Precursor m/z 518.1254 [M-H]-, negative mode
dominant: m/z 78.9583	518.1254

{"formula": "C23H32Cl2NO6P", "class": "Steroids and steroid derivatives / Estrane steroids", "groups": "phosphate; carbamate; benzene ring; steroid-type tetracycle", "name": "Estramustine phosphate", "smiles": "CC12CCC3c4ccc(OC(=O)N(CCCl)CCCl)cc4CCC3C1CCC2OP(=O)(O)O", "instrument": "Orbitrap ID-X", "collision_energy": "NCE 20"}
